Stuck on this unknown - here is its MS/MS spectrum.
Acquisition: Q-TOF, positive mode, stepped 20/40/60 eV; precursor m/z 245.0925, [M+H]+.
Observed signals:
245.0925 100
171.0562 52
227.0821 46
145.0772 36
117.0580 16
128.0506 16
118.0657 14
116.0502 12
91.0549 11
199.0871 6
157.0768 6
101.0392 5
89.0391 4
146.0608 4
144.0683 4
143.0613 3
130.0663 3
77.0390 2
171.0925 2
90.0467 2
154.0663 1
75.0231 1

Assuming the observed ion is [M+H]+, M is 245.0925 - 1.0073 = 244.0852 Da.
There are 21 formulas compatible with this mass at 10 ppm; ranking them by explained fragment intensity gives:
C13H12N2O3 +1.8 ppm, 100%
C7H13N6O2P +6.0 ppm, 99%
C6H18ClN4O2P -1.5 ppm, 65%
C8H13ClN6O +5.3 ppm, 62%
Rather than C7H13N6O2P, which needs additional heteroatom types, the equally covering C13H12N2O3 is selected (+1.8 ppm, RDBE 9).
Interpreting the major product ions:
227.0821 C13H11N2O2+, loss of water (H2O)
199.0871 C12H11N2O+, loss of formic acid (or H2O + CO) (CH2O2)
171.0562 C10H7N2O+, loss of C3H6O2 (methyl acetate or propionic acid)
145.0772 C9H9N2+, loss of C4H4O3
128.0506 C9H6N+, loss of C4H7NO3
Substructure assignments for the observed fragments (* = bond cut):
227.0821 *C(=O)CCC(=O)Nc1cnc2ccccc2c1
199.0871 *CCC(=O)Nc1cnc2ccccc2c1
171.0562 *C(=O)Nc1cnc2ccccc2c1
145.0772 *Nc1cnc2ccccc2c1
Confirmed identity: 3-[(quinolin-3-yl)carbamoyl]propanoic acid, C13H12N2O3, OC(=O)CCC(=O)Nc1cnc2ccccc2c1
